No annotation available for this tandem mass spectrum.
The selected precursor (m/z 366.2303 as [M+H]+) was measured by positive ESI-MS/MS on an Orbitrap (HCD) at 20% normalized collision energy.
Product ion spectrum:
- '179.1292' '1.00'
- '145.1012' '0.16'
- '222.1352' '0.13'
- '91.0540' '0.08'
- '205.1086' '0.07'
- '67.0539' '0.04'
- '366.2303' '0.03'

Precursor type [M+H]+; M(neutral) = 366.2303 - 1.0073 = 365.2230 Da.
Got 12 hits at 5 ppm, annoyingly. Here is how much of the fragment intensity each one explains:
C19H32N3O2P -0.5 ppm, 19%
C18H28FN5O2 +0.9 ppm, 100%
C20H32ClN3O -1.0 ppm, 19%
C13H29ClFN9 +3.2 ppm, 16%
C21H27N5O +4.0 ppm, 100%
Fragment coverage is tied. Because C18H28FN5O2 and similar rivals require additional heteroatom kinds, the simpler C21H27N5O is chosen (+4.0 ppm; RDBE 11).
Taking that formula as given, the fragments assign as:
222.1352 C10H16N5O+, loss of C11H12
205.1086 C10H13N4O+, loss of C11H15N
179.1292 C9H15N4+, loss of C12H13NO
145.1012 C11H13+, loss of C10H15N5O
91.0540 C7H7+, loss of C14H21N5O; benzyl/tropylium
It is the C21H27N5O compound drawn as C=CCCC(NC(=O)N1CCN(c2nccnc2C)CC1)c1ccccc1.
